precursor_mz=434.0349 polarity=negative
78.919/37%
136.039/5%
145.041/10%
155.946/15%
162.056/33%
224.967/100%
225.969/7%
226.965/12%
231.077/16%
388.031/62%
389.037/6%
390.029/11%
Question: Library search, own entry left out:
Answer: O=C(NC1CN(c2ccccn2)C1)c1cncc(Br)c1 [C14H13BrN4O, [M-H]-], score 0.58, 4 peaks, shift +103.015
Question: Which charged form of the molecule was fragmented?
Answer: [M+HCOO]-
Question: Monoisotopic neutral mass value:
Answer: 389.0375
Question: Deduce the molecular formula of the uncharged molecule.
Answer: C17H16BrN3O3
Question: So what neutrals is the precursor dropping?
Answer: CH2O2 (formic acid from the adduct) to 388.031
Question: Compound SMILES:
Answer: O=C(c1cccc(O)c1)N1CCN(C(=O)c2cncc(Br)c2)CC1
Question: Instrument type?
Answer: Bruker timsTOF Pro 2
Question: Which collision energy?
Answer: 40 eV
Question: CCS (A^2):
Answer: 190.3
